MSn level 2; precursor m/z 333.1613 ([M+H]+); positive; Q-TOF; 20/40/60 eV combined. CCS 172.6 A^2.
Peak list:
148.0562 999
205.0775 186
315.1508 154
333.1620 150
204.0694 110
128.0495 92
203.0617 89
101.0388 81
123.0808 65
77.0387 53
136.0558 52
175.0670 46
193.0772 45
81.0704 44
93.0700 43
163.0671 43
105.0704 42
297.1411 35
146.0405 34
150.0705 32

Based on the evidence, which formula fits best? C18H21FN2O3
Resolved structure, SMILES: O=C(Cn1ccc2ccc(F)cc21)NC1CC(O)C12CCOCC2
Substance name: 2-(6-fluoro-1H-indol-1-yl)-N-[(1R,3R)-3-hydroxy-7-oxaspiro[3.5]nonan-1-yl]acetamide
